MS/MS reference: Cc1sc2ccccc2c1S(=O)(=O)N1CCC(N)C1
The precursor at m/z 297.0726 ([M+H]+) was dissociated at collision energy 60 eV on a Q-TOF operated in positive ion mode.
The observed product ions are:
Large (above 30% of base peak) at m/z 91.0545, 103.0545, 135.0265 [C8H7S+], 147.0268 [C9H7S+], 163.0216.
Medium (5-30%) at m/z 68.9796, 109.0110, 115.0548.
